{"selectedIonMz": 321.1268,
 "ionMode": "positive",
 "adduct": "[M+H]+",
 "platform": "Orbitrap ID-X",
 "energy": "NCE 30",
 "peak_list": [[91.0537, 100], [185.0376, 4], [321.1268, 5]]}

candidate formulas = C16H20N2O3S (+0.2 ppm), C24H16O (-1.8 ppm), C12H24F3O2PS (+2.7 ppm), C11H23F3N2OS2 (-2.7 ppm), C11H15F3N6O2 (-4.2 ppm); 29 CHNOPSFCl formulas within 5 ppm
formula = C16H20N2O3S
smiles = CCOC(=O)c1sc(NCCOCc2ccccc2)nc1C
